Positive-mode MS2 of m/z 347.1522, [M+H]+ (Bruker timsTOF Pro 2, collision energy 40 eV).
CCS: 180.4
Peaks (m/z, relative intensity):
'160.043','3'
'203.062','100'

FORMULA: C17H19FN4O3
GROUPS: amide; methoxy; benzene ring; pyrrolidine; pyrazole; aryl fluoride
SMILES: COC1CC(C(N)=O)N(C(=O)c2ccn(-c3ccc(F)cc3C)n2)C1
NAME: (2S,4S)-1-[1-(4-fluoro-2-methylphenyl)-1H-pyrazole-3-carbonyl]-4-methoxypyrrolidine-2-carboxamide
